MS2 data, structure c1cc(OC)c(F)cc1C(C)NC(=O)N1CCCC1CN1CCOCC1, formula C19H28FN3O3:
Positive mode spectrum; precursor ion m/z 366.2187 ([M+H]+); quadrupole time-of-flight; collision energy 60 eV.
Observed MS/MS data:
77.039[12] [C6H5+], 84.081[92] [C5H10N+],
103.055[40] [C8H7+], 109.045[17] [C7H6F+],
121.045[14] [C8H6F+], 127.087[23] [C6H11N2O+],
138.048[70], 153.072[100] [C9H10FO+]
Ion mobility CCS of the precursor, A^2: 191.2
